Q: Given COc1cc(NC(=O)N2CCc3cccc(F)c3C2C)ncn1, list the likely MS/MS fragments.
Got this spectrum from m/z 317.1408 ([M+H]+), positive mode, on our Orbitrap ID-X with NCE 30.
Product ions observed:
111.019	3
126.066	19
149.076	14
150.071	6
152.045	100
166.103	52
192.082	14
317.141	6
